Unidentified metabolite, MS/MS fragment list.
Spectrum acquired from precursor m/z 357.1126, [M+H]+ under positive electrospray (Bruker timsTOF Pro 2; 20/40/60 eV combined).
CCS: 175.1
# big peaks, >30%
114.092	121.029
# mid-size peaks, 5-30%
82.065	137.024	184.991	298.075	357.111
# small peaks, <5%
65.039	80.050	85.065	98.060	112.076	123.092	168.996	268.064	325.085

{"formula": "C15H20N2O6S", "smiles": "CNC(=O)C1(COC)CCCN1S(=O)(=O)c1ccc2c(c1)OCO2"}
